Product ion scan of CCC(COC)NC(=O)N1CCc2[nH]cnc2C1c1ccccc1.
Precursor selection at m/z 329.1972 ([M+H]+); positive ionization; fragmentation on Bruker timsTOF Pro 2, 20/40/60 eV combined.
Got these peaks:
MAJOR (> 30 %)	169.0763	183.0921	226.0980
MODERATE (5–30 %)	91.0543	104.1072	105.0344	115.0544	127.0545	128.0599	129.0700	143.0729	144.0808	148.0509	154.0655	156.0806	168.0687	171.0917	200.1186	329.1976
